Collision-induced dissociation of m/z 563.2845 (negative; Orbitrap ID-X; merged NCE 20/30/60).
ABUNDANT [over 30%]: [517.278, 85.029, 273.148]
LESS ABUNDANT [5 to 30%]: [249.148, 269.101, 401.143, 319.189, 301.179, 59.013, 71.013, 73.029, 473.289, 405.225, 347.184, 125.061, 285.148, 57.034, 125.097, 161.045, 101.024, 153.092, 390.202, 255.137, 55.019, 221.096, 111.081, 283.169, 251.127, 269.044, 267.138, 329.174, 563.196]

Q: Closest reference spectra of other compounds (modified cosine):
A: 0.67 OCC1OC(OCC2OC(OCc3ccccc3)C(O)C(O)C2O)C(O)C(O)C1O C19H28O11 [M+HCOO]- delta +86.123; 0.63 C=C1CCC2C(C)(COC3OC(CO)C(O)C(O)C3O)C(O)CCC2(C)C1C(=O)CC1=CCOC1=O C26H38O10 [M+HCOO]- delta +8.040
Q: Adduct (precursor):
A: [M+HCOO]-
Q: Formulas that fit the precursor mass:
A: C25H44ClFN4O2S (+1.0 ppm), C25H38N6O6 (+2.0 ppm), C29H42O8 (-3.2 ppm), C19H39N10O5P (+3.9 ppm), C22H48ClN2O7P (-4.8 ppm); 103 CHNOPSFCl formulas within 5 ppm
Q: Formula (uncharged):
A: C29H42O8
Q: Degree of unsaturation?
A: 9
Q: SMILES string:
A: CC1OC(=O)C(C)C1CC(=O)C(C)(O)C1CCC2(O)C3=CC(=O)C4CC(O)C(O)CC4(C)C3CCC12C
Q: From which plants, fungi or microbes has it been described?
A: Ajuga iva, Ajuga decumbens
